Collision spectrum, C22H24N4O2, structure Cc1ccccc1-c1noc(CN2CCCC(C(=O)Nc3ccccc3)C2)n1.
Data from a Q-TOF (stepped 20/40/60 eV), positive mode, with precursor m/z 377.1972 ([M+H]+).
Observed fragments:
84.082   4% [C5H10N+]; 106.066   12% [C7H8N+]; 112.076   4% [C6H10NO+]; 124.076   3% [C7H10NO+]; 174.092   14% [C11H12NO+]; 217.135   100% [C13H17N2O+]; 377.198   11% [C22H25N4O2+]
CCS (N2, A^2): 197.2
